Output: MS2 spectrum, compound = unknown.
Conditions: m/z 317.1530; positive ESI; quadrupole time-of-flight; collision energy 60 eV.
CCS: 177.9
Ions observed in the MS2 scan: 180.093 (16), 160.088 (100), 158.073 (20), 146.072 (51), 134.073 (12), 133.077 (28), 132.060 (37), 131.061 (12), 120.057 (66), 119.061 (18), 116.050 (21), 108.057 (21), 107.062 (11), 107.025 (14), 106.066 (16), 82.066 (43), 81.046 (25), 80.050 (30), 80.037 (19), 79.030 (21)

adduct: [M+H]+
formula: C15H17FN6O
groups: amide, aniline nitrogen, pyrrolidine, pyrimidine
smiles: CN(CC1CC(F)CN1c1ccncn1)C(=O)c1ccnnc1
